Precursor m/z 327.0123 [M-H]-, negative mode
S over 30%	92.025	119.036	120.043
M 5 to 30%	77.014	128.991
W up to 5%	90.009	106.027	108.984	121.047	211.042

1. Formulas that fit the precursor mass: C12H10ClFN4O2S (-0.4 ppm), C7H5ClF4N8O (-4.6 ppm), C6H12ClF3N4O4S (-7.4 ppm); 114 CHNOPSFCl formulas within 10 ppm
2. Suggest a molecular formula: C12H10ClFN4O2S
3. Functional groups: nitrile; sulfonamide; benzene ring; pyrazole; aryl fluoride; aryl chloride
4. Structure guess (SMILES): Cn1cc(C#N)c(NS(=O)(=O)Cc2ccc(Cl)c(F)c2)n1
5. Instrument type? Bruker timsTOF Pro 2
6. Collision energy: 40 eV
7. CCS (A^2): 180.7
